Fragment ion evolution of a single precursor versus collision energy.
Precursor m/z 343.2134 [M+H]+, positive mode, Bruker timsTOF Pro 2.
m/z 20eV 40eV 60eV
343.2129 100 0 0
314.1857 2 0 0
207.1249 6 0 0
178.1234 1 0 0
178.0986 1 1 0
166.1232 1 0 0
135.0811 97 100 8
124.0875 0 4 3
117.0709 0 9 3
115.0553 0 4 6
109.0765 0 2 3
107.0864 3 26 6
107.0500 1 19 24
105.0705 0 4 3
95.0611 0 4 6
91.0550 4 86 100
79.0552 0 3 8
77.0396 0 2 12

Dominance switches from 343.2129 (C19H27N4O2+) to 91.0550 (C7H7+) across the collision energy range.
{"fragments": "135.0811 C9H11O+; 107.0864 C8H11+; 107.0500 C7H7O+; 91.0550 C7H7+; 77.0396 C6H5+", "formula": "C19H26N4O2", "smiles": "CCOc1ccccc1CN(C)C(=O)C1CNCC1c1cnn(C)c1"}
